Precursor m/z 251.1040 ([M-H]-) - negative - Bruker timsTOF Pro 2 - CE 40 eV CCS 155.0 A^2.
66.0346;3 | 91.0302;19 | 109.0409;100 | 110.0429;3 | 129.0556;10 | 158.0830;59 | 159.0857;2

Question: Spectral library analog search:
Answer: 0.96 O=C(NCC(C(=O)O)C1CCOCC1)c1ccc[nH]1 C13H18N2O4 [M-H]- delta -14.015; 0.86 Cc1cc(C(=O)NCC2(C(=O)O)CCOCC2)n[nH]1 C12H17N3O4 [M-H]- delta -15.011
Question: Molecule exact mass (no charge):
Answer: 252.1110
Question: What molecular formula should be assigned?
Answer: C12H16N2O4
Question: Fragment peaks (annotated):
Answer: 158.0830 C7H12NO3-, 129.0556 C6H9O3-, 109.0409 C5H5N2O-, 91.0302 C5H3N2-
Question: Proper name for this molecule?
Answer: 4-{[(1H-pyrrol-2-yl)formamido]methyl}oxane-4-carboxylic acid
Question: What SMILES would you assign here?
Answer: C(NC(=O)c1ccc[nH]1)C1(C(=O)O)CCOCC1
